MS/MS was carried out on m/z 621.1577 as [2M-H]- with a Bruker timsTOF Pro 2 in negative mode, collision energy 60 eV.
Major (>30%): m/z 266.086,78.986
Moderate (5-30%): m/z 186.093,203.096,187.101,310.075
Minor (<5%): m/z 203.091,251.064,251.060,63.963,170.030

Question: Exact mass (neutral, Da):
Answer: 311.0827
Question: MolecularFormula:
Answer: C14H17NO5S
Question: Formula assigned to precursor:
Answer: C28H33N2O10S2-
Question: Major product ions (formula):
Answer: 266.086 C13H16NO3S-; 186.093 C12H12NO-; 78.986 CH3O2S-
Question: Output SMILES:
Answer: c1(C(=O)O)cc(NC(=O)C2(CC)CC2)cc(S(C)(=O)=O)c1
